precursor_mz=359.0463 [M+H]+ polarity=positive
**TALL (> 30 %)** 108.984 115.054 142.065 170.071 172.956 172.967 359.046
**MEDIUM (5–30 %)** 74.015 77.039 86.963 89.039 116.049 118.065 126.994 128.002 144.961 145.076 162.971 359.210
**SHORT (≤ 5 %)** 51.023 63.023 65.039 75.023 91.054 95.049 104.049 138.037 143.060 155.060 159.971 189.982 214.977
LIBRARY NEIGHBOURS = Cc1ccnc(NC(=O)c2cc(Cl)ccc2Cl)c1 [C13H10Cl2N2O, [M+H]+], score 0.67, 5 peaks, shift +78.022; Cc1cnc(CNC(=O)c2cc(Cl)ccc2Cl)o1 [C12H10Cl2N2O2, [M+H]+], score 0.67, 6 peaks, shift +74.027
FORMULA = C17H12Cl2N4O
DIAGNOSTIC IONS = 77.039 = phenyl
SMILES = O=C(NN=Cc1cn[nH]c1-c1ccccc1)c1ccc(Cl)cc1Cl
INSTRUMENT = Orbitrap ID-X, MSn scans merged into one pseudo-MS2
COLLISION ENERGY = merged NCE 20/30/40/60
